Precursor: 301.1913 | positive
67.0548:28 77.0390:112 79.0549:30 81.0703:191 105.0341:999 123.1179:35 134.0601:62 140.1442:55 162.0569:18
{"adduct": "[M+H-H2O]+", "formula": "C18H26N2O3", "fragments": "140.1442 C9H18N+, 134.0601 C8H8NO+, 123.1179 C9H15+, 105.0341 C7H5O+, 81.0703 C6H9+, 79.0549 C6H7+, 77.0390 C6H5+", "smiles": "CC(O)(CNC(=O)CNC(=O)c1ccccc1)C1CCCCC1", "name": "N-(2-cyclohexyl-2-hydroxypropyl)-2-(phenylformamido)acetamide", "instrument": "Bruker timsTOF Pro 2", "collision_energy": "40 eV", "ccs": "177.1"}
